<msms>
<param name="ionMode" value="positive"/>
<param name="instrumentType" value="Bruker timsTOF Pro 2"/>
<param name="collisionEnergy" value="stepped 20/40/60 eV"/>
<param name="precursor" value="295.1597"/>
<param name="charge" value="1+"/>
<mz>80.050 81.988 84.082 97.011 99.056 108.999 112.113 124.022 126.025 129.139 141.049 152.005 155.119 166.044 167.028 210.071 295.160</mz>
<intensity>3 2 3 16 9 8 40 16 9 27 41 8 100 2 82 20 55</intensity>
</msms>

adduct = [M+H]+
neutral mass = 294.1514
candidate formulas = C13H27ClN2OS (-2.9 ppm), C14H22N4OS (+3.4 ppm), C10H22N4O6 (-5.1 ppm), C12H24FN2O3P (+5.3 ppm); 21 CHNOPSFCl formulas within 10 ppm
formula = C14H22N4OS
diagnostic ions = 84.082 = tetrahydropyridinium (piperidine type)
rdbe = 6
smiles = CSc1ccc(NC(=O)NCCN2CCCCC2)nc1
